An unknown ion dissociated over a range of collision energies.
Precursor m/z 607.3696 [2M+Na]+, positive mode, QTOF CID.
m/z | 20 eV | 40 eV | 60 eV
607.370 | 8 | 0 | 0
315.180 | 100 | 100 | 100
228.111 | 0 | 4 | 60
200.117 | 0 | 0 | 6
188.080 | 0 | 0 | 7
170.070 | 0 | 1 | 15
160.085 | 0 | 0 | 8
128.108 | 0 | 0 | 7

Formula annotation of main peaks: 315.180 C15H24N4NaO2+; 228.111 C11H15N3NaO+; 170.070 C8H9N3Na+. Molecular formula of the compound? C15H24N4O2. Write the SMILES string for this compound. CC(C)(C(=O)Nc1cc2n(n1)CCCC2)N1CCOCC1.
